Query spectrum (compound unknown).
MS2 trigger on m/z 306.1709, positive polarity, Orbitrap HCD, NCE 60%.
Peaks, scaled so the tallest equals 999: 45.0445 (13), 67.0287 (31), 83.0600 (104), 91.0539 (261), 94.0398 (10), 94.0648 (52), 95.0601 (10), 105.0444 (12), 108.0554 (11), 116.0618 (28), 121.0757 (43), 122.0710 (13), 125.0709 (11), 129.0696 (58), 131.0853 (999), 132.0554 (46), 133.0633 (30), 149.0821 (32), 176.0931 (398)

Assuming [M+H]+, what neutral mass results? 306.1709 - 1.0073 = 305.1636 Da.
Searched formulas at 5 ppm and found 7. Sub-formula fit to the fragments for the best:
C10H23N7O2S +0.8 ppm, 26%
C18H19N5 -1.4 ppm, 99%
C17H23NO4 +3.0 ppm, 65%
C18H19N5 accounts for m/z 176.0931 as C8H10N5+, something the runner-up C17H23NO4 cannot do.
Formula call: C18H19N5 | -1.4 ppm | RDBE 12
Fragments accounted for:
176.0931 C8H10N5+, loss of C10H10
131.0853 C10H11+, loss of C8H9N5
129.0696 C10H9+, loss of C8H11N5
91.0539 C7H7+, loss of C11H13N5; benzyl/tropylium
83.0600 C4H7N2+, loss of C14H13N3
Substructures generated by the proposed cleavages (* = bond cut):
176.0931 *Nc1cc(-n2cc(C)cn2)ncn1
131.0853 *C1CCCc2ccccc21
129.0696 *C1CCCc2ccccc21
91.0539 *Cc1ccccc1*
With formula C18H19N5, the structure that explains the spectrum is Cc1cnn(-c2cc(NC3CCCc4ccccc43)ncn2)c1.
